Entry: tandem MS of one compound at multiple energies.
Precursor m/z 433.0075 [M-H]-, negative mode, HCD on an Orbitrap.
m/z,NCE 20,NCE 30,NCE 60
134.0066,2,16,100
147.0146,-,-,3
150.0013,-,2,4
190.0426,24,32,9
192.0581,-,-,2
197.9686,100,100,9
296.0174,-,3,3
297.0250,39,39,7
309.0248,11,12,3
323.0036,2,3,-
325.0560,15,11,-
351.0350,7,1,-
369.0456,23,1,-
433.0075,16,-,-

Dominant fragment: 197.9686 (C7H4NO2S2-) at low energy, 134.0066 (C7H4NS-) at high energy.
Fragments: 197.9686 C7H4NO2S2-; 190.0426 C11H9ClN-; 134.0066 C7H4NS-
Formula: C19H15ClN2O4S2
Smiles: O=C(O)CCCc1cc2cc(Cl)ccc2n1S(=O)(=O)c1ccc2ncsc2c1
Name: Lanifibranor
